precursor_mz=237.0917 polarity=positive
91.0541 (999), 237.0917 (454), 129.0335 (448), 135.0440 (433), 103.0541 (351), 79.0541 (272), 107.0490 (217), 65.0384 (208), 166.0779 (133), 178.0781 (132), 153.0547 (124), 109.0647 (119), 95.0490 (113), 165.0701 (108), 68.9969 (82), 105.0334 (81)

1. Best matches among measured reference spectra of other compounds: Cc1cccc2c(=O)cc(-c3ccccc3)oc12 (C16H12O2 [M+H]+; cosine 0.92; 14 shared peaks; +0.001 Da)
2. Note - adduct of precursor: [M+H]+
3. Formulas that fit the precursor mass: C9H12N6S (0.0 ppm), C8H14ClFN4O (+1.7 ppm), C16H12O2 (+2.9 ppm), C6H13FN6OS (-4.8 ppm); 10 CHNOPSFCl formulas within 5 ppm
4. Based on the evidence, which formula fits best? C16H12O2
5. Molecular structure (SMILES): Cc1ccc2oc(-c3ccccc3)cc(=O)c2c1
6. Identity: 6-Methylflavone
7. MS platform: Orbitrap ID-X
8. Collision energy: 60% (normalized)
